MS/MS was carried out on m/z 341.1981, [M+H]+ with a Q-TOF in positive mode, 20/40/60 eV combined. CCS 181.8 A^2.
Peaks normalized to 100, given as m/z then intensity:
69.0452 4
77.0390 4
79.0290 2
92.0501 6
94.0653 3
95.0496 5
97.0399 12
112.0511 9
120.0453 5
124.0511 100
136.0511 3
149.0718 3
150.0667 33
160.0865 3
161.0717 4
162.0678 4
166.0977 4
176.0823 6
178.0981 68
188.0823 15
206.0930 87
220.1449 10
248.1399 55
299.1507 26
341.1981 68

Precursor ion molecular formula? C19H25N4O2+
MS2 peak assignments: 248.1399 C13H18N3O2+; 206.0930 C10H12N3O2+; 178.0981 C9H12N3O+; 150.0667 C7H8N3O+; 124.0511 C5H6N3O+
Give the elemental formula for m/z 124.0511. C5H6N3O+
What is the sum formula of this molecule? C19H24N4O2
Elucidated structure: C1CC(C(=O)Nc2ccccc2)CCN1c1nccnc1OC(C)C
Record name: N-phenyl-1-[3-(propan-2-yloxy)pyrazin-2-yl]piperidine-4-carboxamide
